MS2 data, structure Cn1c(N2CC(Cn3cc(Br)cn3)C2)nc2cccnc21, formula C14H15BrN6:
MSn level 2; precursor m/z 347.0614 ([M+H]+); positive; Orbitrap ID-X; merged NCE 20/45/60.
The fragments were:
m/z (Th) | 347.0608 | 201.1133 | 198.9864 | 186.0899 | 185.0819 | 161.0820 | 158.9550 | 134.0711 | 120.0680 | 120.0555 | 119.0602 | 93.0571
INTENSITY | 100 | 72 | 23 | 5 | 4 | 46 | 5 | 3 | 4 | 4 | 7 | 2
assignment | C14H16BrN6+ | C11H13N4+ | C7H8BrN2+ | C10H10N4+ | C10H9N4+ | C8H9N4+ | C4H4BrN2+ | C7H8N3+ | C7H8N2+ | C6H6N3+ | C7H7N2+ | C6H7N+
